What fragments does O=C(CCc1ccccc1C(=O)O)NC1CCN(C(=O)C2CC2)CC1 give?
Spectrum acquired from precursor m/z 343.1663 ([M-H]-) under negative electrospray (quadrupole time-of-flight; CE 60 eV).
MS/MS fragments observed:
#Ion m/z	RA	ion
77.039	0.11	C6H5-
84.045	1.00	C4H6NO-
96.045	0.15	C5H6NO-
103.055	0.72	C8H7-
131.049	0.67	C9H7O-
147.081	0.39
148.076	0.16	C9H10NO-
174.091	0.27	C11H12NO-
CCS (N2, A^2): 186.9
